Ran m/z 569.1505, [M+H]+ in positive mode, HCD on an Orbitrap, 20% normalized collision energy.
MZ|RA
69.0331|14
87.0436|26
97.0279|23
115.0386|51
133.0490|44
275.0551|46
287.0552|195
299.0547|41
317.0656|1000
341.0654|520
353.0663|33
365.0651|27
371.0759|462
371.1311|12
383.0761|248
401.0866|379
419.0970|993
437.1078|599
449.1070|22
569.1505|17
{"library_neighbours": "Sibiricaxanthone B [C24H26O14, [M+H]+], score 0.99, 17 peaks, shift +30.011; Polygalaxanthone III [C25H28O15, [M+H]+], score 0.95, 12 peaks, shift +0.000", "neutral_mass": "568.1428", "candidate_formulas": "C18H33ClF3N6O3PS2 (-0.3 ppm), C25H28O15 (+0.7 ppm), C20H34F2O12S2 (-4.8 ppm), C20H23Cl2F5N10 (+4.9 ppm); 395 CHNOPSFCl formulas within 5 ppm", "formula": "C25H28O15", "precursor_ion": "C25H29O15+", "neutral_losses": "C5H8O4 (an anhydropentose) to 437.1078", "rdbe": "12", "class": "Organoheterocyclic compounds / Benzopyrans", "np_class": "Shikimates and Phenylpropanoids / Xanthones / Plant xanthones", "smiles": "COc1cc2c(=O)c3c(O)c(C4OC(CO)C(O)C(O)C4OC4OCC(O)(CO)C4O)c(O)cc3oc2cc1O", "name": "Polygalaxanthone XI", "reported_from": "Polygala tenuifolia"}
